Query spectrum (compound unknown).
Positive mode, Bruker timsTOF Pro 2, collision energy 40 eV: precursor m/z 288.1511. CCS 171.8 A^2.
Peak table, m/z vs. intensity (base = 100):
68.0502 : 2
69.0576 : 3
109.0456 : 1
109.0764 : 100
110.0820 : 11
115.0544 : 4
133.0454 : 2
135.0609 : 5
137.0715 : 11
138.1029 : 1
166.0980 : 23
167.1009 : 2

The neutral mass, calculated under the [M+H]+ assumption, is 288.1511 - 1.0073 = 287.1438 Da.
17 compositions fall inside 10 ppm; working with C16H18FN3O (+1.5 ppm; RDBE 9).
Fragment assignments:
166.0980 C8H12N3O+, loss of C8H7F
137.0715 C7H9N2O+, loss of C9H10FN
135.0609 C9H8F+, loss of C7H11N3O
115.0544 C9H7+, loss of C7H12FN3O
109.0764 C6H9N2+, loss of C10H10FNO
Q: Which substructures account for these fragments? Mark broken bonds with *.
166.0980 *CN(*)C(=O)Cc1c(C)n[nH]c1C
137.0715 *C(=O)Cc1c(C)n[nH]c1C
135.0609 *CCC(*)c1cccc(F)c1
109.0764 *Cc1c(C)n[nH]c1C
Formula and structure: C16H18FN3O; Cc1n[nH]c(C)c1CC(=O)N1CCC1c1cccc(F)c1
